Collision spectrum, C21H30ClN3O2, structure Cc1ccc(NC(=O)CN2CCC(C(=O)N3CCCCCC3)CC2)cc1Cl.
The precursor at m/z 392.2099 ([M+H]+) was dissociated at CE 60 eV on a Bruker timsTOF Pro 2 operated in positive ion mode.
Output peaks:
96.081   100 / 194.154   39 / 124.076   35 / 126.092   27 / 95.073   14 / 180.139   14 / 154.042   13 / 223.180   12 / 98.097   11 / 94.066   10 / 100.113   7 / 106.065   6
Collision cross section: 204.6
